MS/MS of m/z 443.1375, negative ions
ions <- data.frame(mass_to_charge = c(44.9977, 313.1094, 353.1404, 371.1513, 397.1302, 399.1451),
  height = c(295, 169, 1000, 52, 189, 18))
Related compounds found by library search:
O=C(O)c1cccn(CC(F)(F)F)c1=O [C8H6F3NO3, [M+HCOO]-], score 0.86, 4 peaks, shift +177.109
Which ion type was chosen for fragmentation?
[M+HCOO]-
Formulas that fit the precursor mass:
C20H19FN4O4 (+0.7 ppm), C22H23ClN2O3 (-1.1 ppm), C10H20F2N10O3S (-3.9 ppm); 74 CHNOPSFCl formulas within 5 ppm
Deduce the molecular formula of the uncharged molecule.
C20H19FN4O4
Best-matching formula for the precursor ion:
C21H20FN4O6-
So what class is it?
Quinoline carboxylic acids
In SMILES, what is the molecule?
N#Cc1c(N2CC3NCCOC3C2)c(F)cc2c(=O)c(C(=O)O)cn(C3CC3)c12
Record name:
Finafloxacin
Instrument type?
Orbitrap ID-X
CE:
NCE 20
